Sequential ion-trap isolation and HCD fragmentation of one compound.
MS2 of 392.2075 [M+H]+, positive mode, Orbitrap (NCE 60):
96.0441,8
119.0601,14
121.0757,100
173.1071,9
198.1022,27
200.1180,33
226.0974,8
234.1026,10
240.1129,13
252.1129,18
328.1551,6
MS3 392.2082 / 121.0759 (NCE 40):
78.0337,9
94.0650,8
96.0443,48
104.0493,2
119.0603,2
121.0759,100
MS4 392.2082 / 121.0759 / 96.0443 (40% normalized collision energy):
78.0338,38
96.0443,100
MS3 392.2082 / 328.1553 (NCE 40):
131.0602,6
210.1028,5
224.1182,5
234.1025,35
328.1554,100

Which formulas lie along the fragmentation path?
C22H26N5O2+, minus C15H17N3O2 gives C7H9N2+
C22H26N5O2+, minus C2H8O2 gives C20H18N5+
Molecular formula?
C22H25N5O2
Q: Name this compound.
ETHYL 6,7-DIMETHYL-3-[4-(PYRIDIN-2-YL)PIPERAZIN-1-YL]QUINOXALINE-2-CARBOXYLATE
Annotated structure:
CCOC(=O)c1nc2cc(C)c(C)cc2nc1N1CCN(c2ccccn2)CC1
